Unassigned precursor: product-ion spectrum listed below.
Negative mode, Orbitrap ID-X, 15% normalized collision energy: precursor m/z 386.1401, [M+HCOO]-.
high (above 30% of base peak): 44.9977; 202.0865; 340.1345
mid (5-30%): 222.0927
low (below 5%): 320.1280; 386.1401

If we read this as [M+HCOO]-, the neutral should be 386.1401 - 44.9982 = 341.1419 Da.
28 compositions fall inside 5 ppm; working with C20H20FNO3 (-2.4 ppm; RDBE 11).
Fragments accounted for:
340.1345 C20H19FNO3-, loss of formic acid from the adduct (CH2O2)
320.1280 C20H18NO3-, loss of CH3FO2
202.0865 C12H12NO2-, loss of C9H9FO3
Rough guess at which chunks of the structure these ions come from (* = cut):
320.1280 *c1ccccc1CCC(=O)NCC(C)(O)c1cc2ccccc2o1
202.0865 *C(=O)NCC(*)(C)c1cc2ccccc2o1
The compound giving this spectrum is N-[2-(1-benzofuran-2-yl)-2-hydroxypropyl]-3-(2-fluorophenyl)propanamide, C20H20FNO3, SMILES CC(O)(CNC(=O)CCc1ccccc1F)c1cc2ccccc2o1.
